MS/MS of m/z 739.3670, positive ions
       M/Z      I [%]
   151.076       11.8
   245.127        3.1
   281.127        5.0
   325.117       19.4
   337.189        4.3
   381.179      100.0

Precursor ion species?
[2M+Na]+
Neutral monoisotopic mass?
358.1893
Suggest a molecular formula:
C20H26N2O4
Give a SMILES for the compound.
COc1ccc(COC(=O)c2cc(C3CC3)n(C(C)(C)C)n2)cc1OC
MS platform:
Bruker timsTOF Pro 2
Collision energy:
40 eV
CCS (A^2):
270.9
